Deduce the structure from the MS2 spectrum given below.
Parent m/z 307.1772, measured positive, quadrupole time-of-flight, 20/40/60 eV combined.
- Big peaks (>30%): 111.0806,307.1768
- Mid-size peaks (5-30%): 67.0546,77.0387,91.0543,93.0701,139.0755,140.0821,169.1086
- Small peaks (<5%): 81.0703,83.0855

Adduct [M+H]+ -> M = 307.1772 - 1.0073 = 306.1699 Da
How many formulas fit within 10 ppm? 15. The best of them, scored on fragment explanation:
C12H23FN4O4 -1.3 ppm, 89%
C15H22N4O3 +2.4 ppm, 100%
C13H19FN8 -5.7 ppm, 94%
C9H23N8O2P +5.8 ppm, 100%
C10H20F2N8O -9.4 ppm, 100%
Fragment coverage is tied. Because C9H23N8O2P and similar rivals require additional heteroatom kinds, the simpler C15H22N4O3 is chosen (+2.4 ppm; RDBE 7).
Fragment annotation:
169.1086 C7H13N4O+, loss of C8H10O2
139.0755 C8H11O2+, loss of C7H12N4O
111.0806 C7H11O+, loss of C8H12N4O2
93.0701 C7H9+, loss of C8H14N4O3
77.0387 C6H5+, loss of C9H18N4O3
Cleavage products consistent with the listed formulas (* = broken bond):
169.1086 *N1CCCC(c2nc(=O)[nH][nH]2)C1
139.0755 *C(=O)C1(C)CC2CCC1O2
111.0806 *C1(C)CC2CCC1O2
The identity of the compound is C1CC2CC(C)(C(=O)N3CCCC(c4nc(=O)[nH][nH]4)C3)C1O2, formula C15H22N4O3.
